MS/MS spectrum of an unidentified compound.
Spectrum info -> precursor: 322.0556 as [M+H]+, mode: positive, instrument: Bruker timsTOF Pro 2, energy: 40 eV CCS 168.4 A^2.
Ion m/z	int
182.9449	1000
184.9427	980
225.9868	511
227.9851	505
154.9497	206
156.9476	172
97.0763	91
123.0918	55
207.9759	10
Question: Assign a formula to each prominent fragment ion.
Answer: 225.9868 C9H9BrNO+, 182.9449 C7H4BrO+, 154.9497 C6H4Br+, 123.0918 C7H11N2+, 97.0763 C5H9N2+
Question: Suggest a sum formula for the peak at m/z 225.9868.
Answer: C9H9BrNO+
Question: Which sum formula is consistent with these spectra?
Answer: C14H16BrN3O
Question: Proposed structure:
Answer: Cc1cc(C)n(CCNC(=O)c2cccc(Br)c2)n1
Question: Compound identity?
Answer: 3-bromo-N-[2-(3,5-dimethyl-1H-pyrazol-1-yl)ethyl]benzamide
